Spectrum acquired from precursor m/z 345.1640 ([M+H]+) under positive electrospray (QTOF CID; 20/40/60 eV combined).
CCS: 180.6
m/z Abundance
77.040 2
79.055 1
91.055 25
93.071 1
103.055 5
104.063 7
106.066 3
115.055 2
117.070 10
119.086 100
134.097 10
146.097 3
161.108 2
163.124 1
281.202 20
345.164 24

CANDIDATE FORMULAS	C11H26ClFN6OS (+1.7 ppm), C17H18F2N6 (+1.8 ppm), C16H22F6O (-2.2 ppm), C19H24N2O2S (+2.5 ppm), C16H20N6O3 (-8.6 ppm); 63 CHNOPSFCl formulas within 10 ppm
FORMULA	C19H24N2O2S
FRAGMENTS	134.097 C9H12N+, 119.086 C9H11+, 117.070 C9H9+, 106.066 C7H8N+, 104.063 C8H8+, 103.055 C8H7+, 91.055 C7H7+
SMILES	CCc1ccc(CS(=O)(=O)NCC2(c3ccccn3)CCC2)cc1
